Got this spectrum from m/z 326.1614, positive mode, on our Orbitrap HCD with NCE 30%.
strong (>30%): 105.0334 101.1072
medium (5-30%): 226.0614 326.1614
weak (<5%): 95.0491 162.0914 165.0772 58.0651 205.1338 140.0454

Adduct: [M+H]+
Formula: C17H19N5O2
Smiles: Nc1nccnc1C(=O)N1CCCN(C(=O)c2ccccc2)CC1
